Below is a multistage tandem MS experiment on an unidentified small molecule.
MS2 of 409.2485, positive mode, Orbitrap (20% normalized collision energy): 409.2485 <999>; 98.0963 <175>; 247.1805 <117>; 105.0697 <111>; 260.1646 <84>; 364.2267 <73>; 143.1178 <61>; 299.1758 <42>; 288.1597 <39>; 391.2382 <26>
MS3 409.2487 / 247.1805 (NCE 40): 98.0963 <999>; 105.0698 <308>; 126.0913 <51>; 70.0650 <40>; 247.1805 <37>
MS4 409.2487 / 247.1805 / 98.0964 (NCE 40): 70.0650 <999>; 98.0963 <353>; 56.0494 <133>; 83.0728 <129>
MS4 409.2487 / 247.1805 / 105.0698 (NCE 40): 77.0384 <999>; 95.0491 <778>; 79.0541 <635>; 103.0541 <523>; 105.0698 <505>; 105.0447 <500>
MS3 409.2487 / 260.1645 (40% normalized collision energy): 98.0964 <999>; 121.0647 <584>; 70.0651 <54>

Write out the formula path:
C25H33N2O3+, minus C10H10O2 gives C15H23N2O+, minus C9H11NO gives C6H12N+
C25H33N2O3+, minus C10H10O2 gives C15H23N2O+, minus C7H14N2O gives C8H9+
C25H33N2O3+, minus C9H11NO gives C16H22NO2+
1. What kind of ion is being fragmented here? [M+H]+
2. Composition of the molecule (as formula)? C25H32N2O3
3. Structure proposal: C(Cc1ccc(OC)cc1)C(=O)N1CCCC(C)(C(=O)NCc2ccccc2C)C1
4. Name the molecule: 1-[3-(4-METHOXYPHENYL)PROPANOYL]-3-METHYL-N-[(2-METHYLPHENYL)METHYL]PIPERIDINE-3-CARBOXAMIDE
